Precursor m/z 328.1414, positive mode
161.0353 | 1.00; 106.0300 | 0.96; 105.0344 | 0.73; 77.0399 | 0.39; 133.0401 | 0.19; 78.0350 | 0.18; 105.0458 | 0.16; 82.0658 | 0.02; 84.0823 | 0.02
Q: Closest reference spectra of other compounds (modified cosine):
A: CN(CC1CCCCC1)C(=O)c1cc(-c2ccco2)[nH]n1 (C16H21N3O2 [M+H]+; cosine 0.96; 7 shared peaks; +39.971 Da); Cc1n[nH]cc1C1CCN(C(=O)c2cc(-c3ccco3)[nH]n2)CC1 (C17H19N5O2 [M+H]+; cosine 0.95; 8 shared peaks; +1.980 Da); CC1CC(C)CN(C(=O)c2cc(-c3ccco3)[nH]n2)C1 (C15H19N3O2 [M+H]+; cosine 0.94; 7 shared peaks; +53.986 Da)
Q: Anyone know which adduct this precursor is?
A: [M+H]+
Q: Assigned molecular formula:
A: C16H17N5O3
Q: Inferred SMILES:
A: Cc1noc(C2CCN(C(=O)c3cc(-c4ccco4)[nH]n3)CC2)n1
Q: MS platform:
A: Bruker timsTOF Pro 2
Q: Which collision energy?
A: 60 eV
Q: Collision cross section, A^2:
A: 180.4
